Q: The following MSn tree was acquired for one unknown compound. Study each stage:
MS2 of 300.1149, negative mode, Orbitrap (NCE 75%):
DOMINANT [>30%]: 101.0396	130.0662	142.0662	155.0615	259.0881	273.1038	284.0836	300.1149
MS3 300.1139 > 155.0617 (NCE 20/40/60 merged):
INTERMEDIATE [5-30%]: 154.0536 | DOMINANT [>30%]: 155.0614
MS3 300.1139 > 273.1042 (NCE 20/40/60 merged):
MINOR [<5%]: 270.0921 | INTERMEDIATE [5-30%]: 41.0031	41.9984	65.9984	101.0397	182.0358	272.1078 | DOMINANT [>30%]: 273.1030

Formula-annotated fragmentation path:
C19H14N3O- -(CHN)-> C18H13N2O-
Q: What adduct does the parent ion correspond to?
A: [M-H]-
Q: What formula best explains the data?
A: C19H15N3O
Q: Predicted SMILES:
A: Cc1[nH]n2c(=O)cc(-c3ccccc3)nc2c1-c1ccccc1
